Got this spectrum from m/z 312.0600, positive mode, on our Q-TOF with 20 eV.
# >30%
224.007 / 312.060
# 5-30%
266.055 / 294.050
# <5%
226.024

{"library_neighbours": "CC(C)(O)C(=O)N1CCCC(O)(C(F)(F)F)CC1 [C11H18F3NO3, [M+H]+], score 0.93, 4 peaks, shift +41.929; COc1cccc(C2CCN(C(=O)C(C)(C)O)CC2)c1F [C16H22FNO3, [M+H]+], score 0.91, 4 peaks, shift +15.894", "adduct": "[M+H]+", "formula": "C14H18BrNO2", "fragments": "294.050 C14H17BrNO+, 266.055 C13H17BrN+, 224.007 C10H11BrN+", "groups": "amide, alcohol, benzene ring, aryl bromide", "smiles": "Cc1cc(Br)c2c(c1)CN(C(=O)C(C)(C)O)CC2"}
